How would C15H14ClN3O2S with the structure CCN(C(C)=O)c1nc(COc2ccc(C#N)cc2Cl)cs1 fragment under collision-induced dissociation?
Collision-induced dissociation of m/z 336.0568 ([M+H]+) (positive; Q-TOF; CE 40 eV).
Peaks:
>30% | 141.0485 [C6H9N2S+], 142.0560 [C6H10N2S+]
5-30% | 113.0171 [C4H5N2S+], 128.0169, 114.0373, 100.0218 [C4H6NS+], 184.0671
<5% | 73.0106, 97.0762, 86.0056 [C3H4NS+], 70.9949
CCS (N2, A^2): 177.5
